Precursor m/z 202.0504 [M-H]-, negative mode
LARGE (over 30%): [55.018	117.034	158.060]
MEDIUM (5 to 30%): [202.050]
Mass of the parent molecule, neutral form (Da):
203.0582
Candidate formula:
C11H9NO3
Formula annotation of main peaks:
158.060 C10H8NO-
What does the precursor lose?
CO2 (carbon dioxide) to 158.060
Predicted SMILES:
Cc1nc(-c2ccccc2)oc1C(=O)O
Which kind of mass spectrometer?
Orbitrap ID-X
Energy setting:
stepped or merged NCE 15/20/60
